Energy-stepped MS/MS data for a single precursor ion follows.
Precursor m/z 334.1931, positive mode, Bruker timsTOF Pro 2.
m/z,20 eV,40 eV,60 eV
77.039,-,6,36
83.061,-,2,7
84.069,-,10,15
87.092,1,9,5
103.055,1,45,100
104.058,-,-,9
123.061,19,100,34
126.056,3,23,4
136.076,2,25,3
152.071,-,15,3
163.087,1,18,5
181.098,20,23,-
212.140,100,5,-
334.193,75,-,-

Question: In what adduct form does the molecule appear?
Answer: [M+H]+
Question: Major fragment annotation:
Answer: 212.140 C10H18N3O2+; 181.098 C9H13N2O2+; 163.087 C9H11N2O+; 152.071 C8H10NO2+; 136.076 C8H10NO+; 126.056 C6H8NO2+; 123.061 C8H8F+; 84.069 C4H8N2+
Question: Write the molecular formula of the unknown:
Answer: C18H24FN3O2
Question: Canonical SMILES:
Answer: CNC(=O)C1(C(=O)N2CCN(C(C)c3cccc(F)c3)CC2)CC1
